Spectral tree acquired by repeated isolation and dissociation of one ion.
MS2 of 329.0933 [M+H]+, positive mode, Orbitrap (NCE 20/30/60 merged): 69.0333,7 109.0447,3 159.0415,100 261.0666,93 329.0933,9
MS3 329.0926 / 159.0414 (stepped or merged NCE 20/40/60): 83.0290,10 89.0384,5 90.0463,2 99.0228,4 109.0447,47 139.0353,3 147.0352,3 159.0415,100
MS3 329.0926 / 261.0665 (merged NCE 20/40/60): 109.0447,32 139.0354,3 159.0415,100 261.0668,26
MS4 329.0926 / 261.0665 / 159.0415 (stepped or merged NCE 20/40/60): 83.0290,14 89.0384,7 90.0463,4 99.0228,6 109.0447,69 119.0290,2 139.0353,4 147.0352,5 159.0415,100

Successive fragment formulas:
C15H16F3N2OS+, minus C7H10N2OS gives C8H6F3+
C15H16F3N2OS+, minus C4H4O gives C11H12F3N2S+, minus C3H6N2S gives C8H6F3+
formula	C15H15F3N2OS
smiles	O=C(C1CC1)N1CCN=C1SCc1ccc(C(F)(F)F)cc1
name	GNF-Pf-2365
